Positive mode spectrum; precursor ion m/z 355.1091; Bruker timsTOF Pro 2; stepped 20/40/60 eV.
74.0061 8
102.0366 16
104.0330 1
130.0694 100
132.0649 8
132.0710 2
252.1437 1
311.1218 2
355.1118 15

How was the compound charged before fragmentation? [M+Na]+
Determine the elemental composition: C17H20N2O3S
The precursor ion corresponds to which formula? C17H20N2NaO3S+
Unsaturation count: 9
Structure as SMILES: N1(CCOC(=O)c2nc(C)oc2-c2ccccc2)CCSCC1
Q: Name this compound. 2-(thiomorpholin-4-yl)ethyl 2-methyl-5-phenyl-1,3-oxazole-4-carboxylate
